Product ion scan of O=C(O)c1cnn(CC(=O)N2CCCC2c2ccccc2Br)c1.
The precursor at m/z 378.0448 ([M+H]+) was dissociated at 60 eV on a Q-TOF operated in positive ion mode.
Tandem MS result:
129.070 999
130.078 560
115.054 542
125.035 495
128.062 360
127.055 112
168.965 100
80.014 89
89.039 36
107.025 25
91.055 23
104.061 21
